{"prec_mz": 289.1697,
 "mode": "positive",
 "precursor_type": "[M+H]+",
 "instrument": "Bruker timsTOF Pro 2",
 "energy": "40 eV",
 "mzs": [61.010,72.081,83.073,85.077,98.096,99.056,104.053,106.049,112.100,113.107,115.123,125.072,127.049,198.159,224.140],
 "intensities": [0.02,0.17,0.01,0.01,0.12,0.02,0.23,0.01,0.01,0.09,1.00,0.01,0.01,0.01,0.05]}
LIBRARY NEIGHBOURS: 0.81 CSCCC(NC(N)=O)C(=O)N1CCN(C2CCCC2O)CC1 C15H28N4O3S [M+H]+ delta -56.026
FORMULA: C12H24N4O2S
FRAGMENTS: 115.123 C6H15N2+, 104.053 C4H10NS+, 72.081 C4H10N+
SMILES: CSCCC(NC(N)=O)C(=O)N1CCN(C)CC1C
